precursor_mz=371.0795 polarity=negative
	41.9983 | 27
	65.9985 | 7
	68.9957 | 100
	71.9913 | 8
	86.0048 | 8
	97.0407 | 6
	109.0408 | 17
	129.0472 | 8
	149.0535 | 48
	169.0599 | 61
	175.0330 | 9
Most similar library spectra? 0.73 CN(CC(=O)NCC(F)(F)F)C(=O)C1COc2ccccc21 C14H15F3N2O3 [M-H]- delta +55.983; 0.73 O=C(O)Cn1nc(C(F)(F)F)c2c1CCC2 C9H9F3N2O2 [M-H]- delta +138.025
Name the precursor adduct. [M-H]-
Exact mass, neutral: 372.0868
Which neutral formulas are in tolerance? C15H15F3N4O2S (0.0 ppm), C20H20O3S2 (+3.7 ppm), C11H17N8O3PS (-3.8 ppm), C13H22Cl2F4O3 (-3.9 ppm), C12H21F5O3S2 (+4.2 ppm); 76 CHNOPSFCl formulas within 5 ppm
Which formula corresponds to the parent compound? C15H15F3N4O2S
What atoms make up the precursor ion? C15H14F3N4O2S-
Top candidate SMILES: CC(NC(=O)Nc1csnc1-c1ccccc1)C(=O)NCC(F)(F)F
Which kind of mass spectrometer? Orbitrap ID-X
Collision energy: 60% (normalized)
